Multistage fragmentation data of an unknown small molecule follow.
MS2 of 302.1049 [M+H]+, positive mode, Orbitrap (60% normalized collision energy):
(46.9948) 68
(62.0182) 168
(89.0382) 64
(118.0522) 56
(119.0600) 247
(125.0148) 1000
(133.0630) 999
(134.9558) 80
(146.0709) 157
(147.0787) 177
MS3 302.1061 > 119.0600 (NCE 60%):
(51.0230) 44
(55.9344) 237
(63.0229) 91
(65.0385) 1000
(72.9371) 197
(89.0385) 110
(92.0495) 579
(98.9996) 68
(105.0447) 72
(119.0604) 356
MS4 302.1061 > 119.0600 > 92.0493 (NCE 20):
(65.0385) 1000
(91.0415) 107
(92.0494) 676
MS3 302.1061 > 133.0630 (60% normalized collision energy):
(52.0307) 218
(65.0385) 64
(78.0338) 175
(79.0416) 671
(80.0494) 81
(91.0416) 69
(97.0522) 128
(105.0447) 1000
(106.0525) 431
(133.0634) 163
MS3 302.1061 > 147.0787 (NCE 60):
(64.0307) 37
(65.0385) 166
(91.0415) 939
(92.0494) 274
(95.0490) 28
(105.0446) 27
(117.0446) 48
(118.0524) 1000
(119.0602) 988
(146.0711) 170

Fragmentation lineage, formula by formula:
C16H17ClN3O+ -(C9H10ClNO)-> C7H7N2+ -(CHN)-> C6H6N+
C16H17ClN3O+ -(C9H10ClO)-> C7H7N3+
C16H17ClN3O+ -(C8H8ClO)-> C8H9N3+
1. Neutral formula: C16H16ClN3O
2. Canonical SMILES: OCCNc1nc2ccccc2n1Cc1cccc(Cl)c1
